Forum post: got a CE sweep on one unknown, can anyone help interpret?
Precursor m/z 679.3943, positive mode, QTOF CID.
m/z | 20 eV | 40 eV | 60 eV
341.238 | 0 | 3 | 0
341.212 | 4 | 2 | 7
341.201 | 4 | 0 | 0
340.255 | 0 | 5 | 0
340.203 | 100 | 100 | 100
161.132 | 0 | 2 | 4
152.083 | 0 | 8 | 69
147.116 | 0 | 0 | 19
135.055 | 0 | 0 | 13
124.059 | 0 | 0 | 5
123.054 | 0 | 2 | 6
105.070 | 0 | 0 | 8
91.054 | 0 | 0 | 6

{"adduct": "[2M+H]+", "fragments": "340.203 C20H26N3O2+; 152.083 C7H10N3O+; 147.116 C11H15+; 135.055 C7H7N2O+", "formula": "C20H25N3O2", "smiles": "c1nc2c(c(=O)[nH]1)CN(C(=O)CCc1ccc(CC(C)C)cc1)CC2"}
